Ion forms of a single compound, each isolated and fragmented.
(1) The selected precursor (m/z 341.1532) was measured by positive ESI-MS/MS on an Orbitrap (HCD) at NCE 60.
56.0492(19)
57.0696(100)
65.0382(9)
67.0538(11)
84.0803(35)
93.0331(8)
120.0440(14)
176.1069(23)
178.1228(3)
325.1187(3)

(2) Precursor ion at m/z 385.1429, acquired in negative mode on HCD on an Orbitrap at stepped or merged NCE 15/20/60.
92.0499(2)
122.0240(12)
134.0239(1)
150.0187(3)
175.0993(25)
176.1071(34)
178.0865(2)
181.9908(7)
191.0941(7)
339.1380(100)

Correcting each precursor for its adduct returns 340.1459 from 341.1532 as [M+H]+; 340.1447 from 385.1429 as [M+HCOO]-.
1. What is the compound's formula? C16H24N2O4S
2. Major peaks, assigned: from the [M+H]+ precursor, 176.1069 C11H14NO+; 120.0440 C7H6NO+; 84.0803 C5H10N+; 57.0696 C4H9+; 56.0492 C3H6N+
3. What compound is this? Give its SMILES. CC(C)(C)C(=O)Nc1ccc(S(=O)(=O)NCC2CCCO2)cc1
